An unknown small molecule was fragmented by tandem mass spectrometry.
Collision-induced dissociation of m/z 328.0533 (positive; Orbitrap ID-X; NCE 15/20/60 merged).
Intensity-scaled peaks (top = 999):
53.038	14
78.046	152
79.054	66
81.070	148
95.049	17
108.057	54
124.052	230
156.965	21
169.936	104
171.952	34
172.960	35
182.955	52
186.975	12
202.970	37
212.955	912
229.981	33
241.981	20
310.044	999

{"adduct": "[M+H]+", "formula": "C14H18BrNO3", "smiles": "COc1ccc(Br)c(C(=O)NCC2(O)CCCC2)c1"}
